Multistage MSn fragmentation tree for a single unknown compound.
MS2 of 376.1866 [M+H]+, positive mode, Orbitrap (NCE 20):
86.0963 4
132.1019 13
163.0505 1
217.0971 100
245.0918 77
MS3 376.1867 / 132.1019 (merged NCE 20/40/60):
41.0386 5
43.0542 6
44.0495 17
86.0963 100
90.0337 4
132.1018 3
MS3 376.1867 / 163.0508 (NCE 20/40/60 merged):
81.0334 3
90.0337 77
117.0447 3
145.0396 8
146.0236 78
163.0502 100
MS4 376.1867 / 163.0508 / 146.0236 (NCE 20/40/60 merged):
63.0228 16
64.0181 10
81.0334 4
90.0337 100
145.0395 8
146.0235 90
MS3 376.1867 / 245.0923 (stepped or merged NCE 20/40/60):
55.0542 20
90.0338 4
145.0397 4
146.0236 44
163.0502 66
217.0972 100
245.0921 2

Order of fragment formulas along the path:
C19H26N3O5+, minus C13H12N2O3 gives C6H14NO2+
C19H26N3O5+, minus C11H19NO3 gives C8H7N2O2+, minus H3N gives C8H4NO2+
C19H26N3O5+, minus C6H13NO2 gives C13H13N2O3+
1. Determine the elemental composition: C19H25N3O5
2. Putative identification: EiM07-17670
3. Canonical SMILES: CC(C)CC(NC(=O)C(C(C)C)n1c(=O)[nH]c2ccccc2c1=O)C(=O)O
